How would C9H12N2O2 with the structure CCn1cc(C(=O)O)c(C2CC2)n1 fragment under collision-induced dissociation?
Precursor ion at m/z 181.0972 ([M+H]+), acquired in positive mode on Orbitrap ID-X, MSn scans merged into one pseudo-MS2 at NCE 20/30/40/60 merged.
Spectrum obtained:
masses = [42.0338,51.0229,53.0385,67.0416,68.0130,69.0446,80.0494,81.0446,92.0368,93.0572,107.0603,108.0807,109.0759,125.0344,135.0552,135.0916,153.0657,153.1021,163.0865,181.0971];
heights = [5.1,6.0,43.5,7.1,9.3,7.8,100.0,10.5,4.8,11.5,75.8,11.3,31.8,9.9,76.3,98.5,36.0,10.8,98.6,38.0];
